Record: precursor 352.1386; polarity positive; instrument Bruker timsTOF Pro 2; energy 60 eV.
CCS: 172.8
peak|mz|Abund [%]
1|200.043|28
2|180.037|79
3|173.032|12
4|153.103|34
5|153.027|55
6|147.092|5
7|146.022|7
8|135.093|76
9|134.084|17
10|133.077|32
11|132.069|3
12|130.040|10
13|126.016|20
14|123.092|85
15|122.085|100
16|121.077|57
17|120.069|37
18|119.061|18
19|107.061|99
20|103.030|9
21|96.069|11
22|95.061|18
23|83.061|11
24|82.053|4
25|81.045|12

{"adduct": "[M+H]+", "formula": "C16H16F3N5O", "smiles": "Cn1ccnc1C1OCCC1CNc1nc(C(F)(F)F)ccc1C#N"}
